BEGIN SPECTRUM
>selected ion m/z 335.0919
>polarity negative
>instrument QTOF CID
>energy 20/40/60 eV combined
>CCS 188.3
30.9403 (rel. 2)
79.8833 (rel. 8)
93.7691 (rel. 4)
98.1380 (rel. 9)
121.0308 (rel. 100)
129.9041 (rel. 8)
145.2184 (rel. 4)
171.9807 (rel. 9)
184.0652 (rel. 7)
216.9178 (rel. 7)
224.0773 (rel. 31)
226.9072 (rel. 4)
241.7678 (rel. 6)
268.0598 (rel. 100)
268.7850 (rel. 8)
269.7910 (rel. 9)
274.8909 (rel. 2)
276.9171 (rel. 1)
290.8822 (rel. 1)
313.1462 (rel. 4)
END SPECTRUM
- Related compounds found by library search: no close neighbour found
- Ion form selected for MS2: [M-H]-
- Monoisotopic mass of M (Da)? 336.0989
- Anyone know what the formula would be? C15H17ClN4O3
- Which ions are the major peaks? 268.0598 C13H8N4O3-
- Translate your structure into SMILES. Cc1nonc1CNC(=O)N1CCOC(c2ccccc2Cl)C1
